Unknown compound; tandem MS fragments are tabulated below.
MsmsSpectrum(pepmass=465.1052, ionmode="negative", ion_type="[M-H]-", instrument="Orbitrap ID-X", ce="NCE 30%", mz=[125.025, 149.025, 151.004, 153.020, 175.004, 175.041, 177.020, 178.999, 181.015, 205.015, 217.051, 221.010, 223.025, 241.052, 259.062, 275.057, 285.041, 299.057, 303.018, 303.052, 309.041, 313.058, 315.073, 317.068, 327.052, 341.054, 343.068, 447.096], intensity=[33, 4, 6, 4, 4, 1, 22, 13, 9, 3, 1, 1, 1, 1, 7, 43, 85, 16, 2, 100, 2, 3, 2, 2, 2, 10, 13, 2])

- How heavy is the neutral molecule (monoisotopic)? 466.1111
- Parent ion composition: C21H21O12-
- Annotate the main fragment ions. 303.052 C15H11O7-; 285.041 C15H9O6-; 275.057 C14H11O6-
- What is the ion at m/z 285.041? C15H9O6-
- Neutral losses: C6H10O5 (an anhydrohexose) to 303.052; C6H12O6 (a hexose) to 285.041
- Assigned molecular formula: C21H22O12
- From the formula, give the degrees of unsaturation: 11
- What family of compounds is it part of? Phenylpropanoids and polyketides > Flavonoids
- How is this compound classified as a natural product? Shikimates and Phenylpropanoids; Flavonoids; Dihydroflavonols
- Anyone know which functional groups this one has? ketone, phenol, alcohol, glycoside, benzene ring
- SMILES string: O=C1c2c(O)cc(OC3OC(CO)C(O)C(O)C3O)cc2OC(c2ccc(O)c(O)c2)C1O
- Known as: Taxifolin 7-glucoside
